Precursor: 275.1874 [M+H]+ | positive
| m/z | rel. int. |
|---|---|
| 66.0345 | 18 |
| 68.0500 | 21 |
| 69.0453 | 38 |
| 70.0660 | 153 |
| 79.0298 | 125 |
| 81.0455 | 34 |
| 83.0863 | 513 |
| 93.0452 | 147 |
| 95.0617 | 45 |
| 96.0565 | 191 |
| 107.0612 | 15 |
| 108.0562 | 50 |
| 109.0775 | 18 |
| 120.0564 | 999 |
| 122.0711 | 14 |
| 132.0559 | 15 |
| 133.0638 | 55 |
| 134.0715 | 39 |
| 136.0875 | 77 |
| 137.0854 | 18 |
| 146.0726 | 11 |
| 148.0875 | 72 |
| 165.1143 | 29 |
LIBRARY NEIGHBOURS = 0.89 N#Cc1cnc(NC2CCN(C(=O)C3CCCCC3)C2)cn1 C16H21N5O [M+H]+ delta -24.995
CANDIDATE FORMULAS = C15H22N4O (+2.8 ppm), C13H27N2O2P (-3.3 ppm), C14H27ClN2O (-3.9 ppm), C10H22F4N4 (+7.5 ppm), C8H19FN10 (+8.4 ppm); 9 CHNOPSFCl formulas within 10 ppm
FORMULA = C15H22N4O
DIAGNOSTIC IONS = 70.0660 = pyrrolinium (proline/pyrrolidine immonium)
SMILES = O=C(C1CCCCC1)N1CCC(Nc2cnccn2)C1
INSTRUMENT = Bruker timsTOF Pro 2
COLLISION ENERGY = 60 eV
CCS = 168.1
